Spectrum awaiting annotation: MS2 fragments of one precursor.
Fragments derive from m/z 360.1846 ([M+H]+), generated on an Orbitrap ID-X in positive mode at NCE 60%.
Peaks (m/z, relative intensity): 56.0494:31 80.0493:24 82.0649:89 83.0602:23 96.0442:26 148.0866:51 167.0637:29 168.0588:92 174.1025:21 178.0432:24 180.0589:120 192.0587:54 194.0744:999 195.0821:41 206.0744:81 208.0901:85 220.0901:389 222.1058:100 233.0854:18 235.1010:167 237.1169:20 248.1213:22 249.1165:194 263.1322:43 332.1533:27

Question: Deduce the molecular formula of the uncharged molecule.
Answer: C18H25N5OS
Question: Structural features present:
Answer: tertiary amine; aniline nitrogen; thioether; piperazine; pyrimidine
Question: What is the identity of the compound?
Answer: 4-cyclobutyl-6-{4-[(5-methyl-1,2-oxazol-3-yl)methyl]piperazin-1-yl}-2-(methylsulfanyl)pyrimidine
Question: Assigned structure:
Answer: CSc1nc(C2CCC2)cc(N2CCN(Cc3cc(C)on3)CC2)n1
